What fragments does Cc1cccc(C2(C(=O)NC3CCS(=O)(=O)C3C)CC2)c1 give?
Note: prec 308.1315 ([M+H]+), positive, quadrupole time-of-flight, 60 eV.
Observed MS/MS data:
91.055	100
103.055	4
105.070	5
115.055	50
116.062	70
127.055	3
128.062	8
129.070	20
131.086	32
Ion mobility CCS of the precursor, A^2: 171.0
